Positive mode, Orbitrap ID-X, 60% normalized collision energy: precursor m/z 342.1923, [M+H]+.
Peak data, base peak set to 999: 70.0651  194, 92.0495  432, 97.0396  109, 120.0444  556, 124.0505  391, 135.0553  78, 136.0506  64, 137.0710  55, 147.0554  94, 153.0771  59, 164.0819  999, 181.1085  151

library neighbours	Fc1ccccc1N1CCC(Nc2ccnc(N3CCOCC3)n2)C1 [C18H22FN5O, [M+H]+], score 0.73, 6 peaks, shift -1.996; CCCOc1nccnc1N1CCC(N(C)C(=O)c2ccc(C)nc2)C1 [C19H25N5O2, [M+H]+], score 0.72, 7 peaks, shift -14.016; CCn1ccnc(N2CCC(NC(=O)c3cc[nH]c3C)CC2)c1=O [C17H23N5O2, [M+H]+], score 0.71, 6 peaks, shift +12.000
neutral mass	341.1852
formula	C18H23N5O2
precursor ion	C18H24N5O2+
smiles	CCCOc1nccnc1N1CCC(NC(=O)Cc2cccnc2)C1
name	N-[1-(3-PROPOXYPYRAZIN-2-YL)PYRROLIDIN-3-YL]-2-(PYRIDIN-3-YL)ACETAMIDE
